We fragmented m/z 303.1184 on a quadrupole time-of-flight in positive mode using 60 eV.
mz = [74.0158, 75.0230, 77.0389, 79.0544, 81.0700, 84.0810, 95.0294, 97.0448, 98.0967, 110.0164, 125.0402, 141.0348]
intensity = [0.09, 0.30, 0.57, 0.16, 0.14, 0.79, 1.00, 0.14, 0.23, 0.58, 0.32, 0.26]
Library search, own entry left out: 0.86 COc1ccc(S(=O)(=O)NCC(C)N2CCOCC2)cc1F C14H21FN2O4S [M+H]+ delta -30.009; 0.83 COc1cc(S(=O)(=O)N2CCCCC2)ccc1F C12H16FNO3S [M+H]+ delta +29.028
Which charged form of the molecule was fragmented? [M+H]+
Proposed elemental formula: C13H19FN2O3S
State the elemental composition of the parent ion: C13H20FN2O3S+
Peak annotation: 125.0402 C7H6FO+; 110.0164 C6H3FO+; 98.0967 C6H12N+; 95.0294 C6H4F+; 84.0810 C5H10N+; 79.0544 C6H7+; 77.0389 C6H5+; 75.0230 C6H3+
Predicted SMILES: COc1ccc(S(=O)(=O)NCC2CCCCN2)cc1F
